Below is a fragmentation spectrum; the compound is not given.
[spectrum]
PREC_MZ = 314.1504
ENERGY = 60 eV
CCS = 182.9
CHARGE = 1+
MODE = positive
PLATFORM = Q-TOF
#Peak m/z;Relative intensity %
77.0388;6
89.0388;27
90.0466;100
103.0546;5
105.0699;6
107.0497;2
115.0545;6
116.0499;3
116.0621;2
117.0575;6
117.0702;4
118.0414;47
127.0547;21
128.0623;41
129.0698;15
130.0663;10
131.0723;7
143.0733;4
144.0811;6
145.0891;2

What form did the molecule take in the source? [M+H]+. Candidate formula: C17H19N3O3. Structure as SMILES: Cc1cc(C)n(Cc2ccc(C(=O)NC3(C(=O)O)CC3)cc2)n1.
